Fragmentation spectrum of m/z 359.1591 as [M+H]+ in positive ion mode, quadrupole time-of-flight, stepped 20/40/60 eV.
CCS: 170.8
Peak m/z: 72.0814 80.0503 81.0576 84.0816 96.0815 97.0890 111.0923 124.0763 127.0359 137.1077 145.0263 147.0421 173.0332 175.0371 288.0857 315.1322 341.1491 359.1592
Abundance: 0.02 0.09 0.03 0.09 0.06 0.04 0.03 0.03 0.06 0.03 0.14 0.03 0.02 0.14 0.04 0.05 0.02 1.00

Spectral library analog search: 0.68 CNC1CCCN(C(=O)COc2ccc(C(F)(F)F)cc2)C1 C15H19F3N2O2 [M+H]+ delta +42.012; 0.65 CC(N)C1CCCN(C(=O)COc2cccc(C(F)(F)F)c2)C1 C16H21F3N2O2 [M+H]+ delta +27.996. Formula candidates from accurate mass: C17H21F3N2O3 (+3.9 ppm), C21H24FO2P (+5.7 ppm), C11H27ClN6O3S (-10.0 ppm); 74 CHNOPSFCl formulas within 10 ppm. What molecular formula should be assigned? C17H21F3N2O3. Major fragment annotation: 315.1322 C15H18F3N2O2+; 288.0857 C13H13F3NO3+; 175.0371 C8H6F3O+; 145.0263 C7H4F3+; 127.0359 C7H5F2+; 97.0890 C6H11N+; 96.0815 C6H10N+; 84.0816 C5H10N+. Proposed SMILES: O=C(COc1cccc(C(F)(F)F)c1)N1CC(O)C(N2CCCC2)C1.
